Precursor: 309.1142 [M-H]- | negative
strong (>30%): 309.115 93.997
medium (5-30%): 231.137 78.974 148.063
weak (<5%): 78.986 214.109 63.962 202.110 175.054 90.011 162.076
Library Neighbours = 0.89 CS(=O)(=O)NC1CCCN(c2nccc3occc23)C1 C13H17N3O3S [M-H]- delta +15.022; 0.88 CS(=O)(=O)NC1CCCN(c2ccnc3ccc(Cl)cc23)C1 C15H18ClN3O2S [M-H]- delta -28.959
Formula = C12H18N6O2S
Fragments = 231.137 C11H15N6-; 214.109 C11H12N5-; 148.063 C6H6N5-; 93.997 CH4NO2S-; 78.986 CH3O2S-; 78.974 HNO2S-
Groups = sulfonamide; piperidine; pyrazole; pyrimidine
Name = N-(1-{1-methyl-1H-pyrazolo[3,4-d]pyrimidin-4-yl}piperidin-3-yl)methanesulfonamide
Smiles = Cn1ncc2c(N3CCCC(NS(C)(=O)=O)C3)ncnc21
Instrument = Bruker timsTOF Pro 2
Collision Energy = 20/40/60 eV combined
Ccs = 172.2
